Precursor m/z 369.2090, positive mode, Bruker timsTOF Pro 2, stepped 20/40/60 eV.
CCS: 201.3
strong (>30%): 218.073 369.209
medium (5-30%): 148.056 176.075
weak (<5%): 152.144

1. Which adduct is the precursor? [M+H]+
2. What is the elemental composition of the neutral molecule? C21H25FN4O
3. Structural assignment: O=C(NCc1ccc(-n2ccnc2)c(F)c1)N1CCCC2(CC=CCC2)C1
